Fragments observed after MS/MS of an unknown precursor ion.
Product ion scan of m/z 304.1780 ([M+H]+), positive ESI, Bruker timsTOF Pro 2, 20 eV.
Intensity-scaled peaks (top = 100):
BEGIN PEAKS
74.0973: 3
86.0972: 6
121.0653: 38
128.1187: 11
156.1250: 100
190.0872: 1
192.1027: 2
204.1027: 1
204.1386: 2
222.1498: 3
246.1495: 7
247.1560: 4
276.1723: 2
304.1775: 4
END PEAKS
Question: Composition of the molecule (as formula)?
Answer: C15H21N5O2
Question: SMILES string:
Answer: COc1ccc(CC(=O)N(Cc2nnn[nH]2)CC(C)C)cc1
